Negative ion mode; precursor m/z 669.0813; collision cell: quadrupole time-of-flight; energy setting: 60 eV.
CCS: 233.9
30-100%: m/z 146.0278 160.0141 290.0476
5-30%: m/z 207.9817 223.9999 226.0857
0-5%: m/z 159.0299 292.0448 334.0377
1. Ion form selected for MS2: [2M-H]-
2. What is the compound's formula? C13H12F3NO4S
3. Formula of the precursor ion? C26H23F6N2O8S2-
4. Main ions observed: 223.9999 C7H5F3NO2S-, 160.0141 C7H3F3O-, 146.0278 C5H8NO2S-
5. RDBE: 7
6. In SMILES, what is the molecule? O=C(O)c1cc(C(F)(F)F)cc(S(=O)(=O)NC2C=CCC2)c1
